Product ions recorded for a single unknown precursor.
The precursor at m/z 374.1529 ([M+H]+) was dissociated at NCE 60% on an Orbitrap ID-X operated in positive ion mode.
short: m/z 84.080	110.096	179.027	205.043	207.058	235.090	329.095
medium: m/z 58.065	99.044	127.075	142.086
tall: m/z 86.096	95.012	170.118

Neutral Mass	373.1460
Diagnostic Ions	58.065 = dimethyliminium
Formula	C19H23N3O3S
Rdbe	10
Smiles	CCOc1cccc2sc(N(CCCN(C)C)C(=O)c3ccco3)nc12
